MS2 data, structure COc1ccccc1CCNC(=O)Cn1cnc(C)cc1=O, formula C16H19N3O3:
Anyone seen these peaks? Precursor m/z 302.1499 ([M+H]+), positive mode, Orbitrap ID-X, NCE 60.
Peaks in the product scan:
strong (>30%): 55.0176 [C3H3O+] 84.0441 [C4H6NO+] 111.0551 [C5H7N2O+] 135.0803 [C9H11O+] 141.0658
medium (5-30%): 91.0539 [C7H7+] 105.0696 [C8H9+] 151.0501 [C7H7N2O2+]
